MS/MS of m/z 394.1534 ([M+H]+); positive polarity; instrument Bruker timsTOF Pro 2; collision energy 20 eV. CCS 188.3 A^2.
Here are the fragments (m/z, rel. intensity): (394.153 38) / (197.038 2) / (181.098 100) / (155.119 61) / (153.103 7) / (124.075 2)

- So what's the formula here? C19H24ClN3O4
- Which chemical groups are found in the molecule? lactam; urea; benzene ring; piperidine; aryl chloride
- Which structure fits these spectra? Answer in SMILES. C1COc2c(Cl)cc(CCNC(=O)N3CCCC4C(=O)N(C)CC43)cc2O1
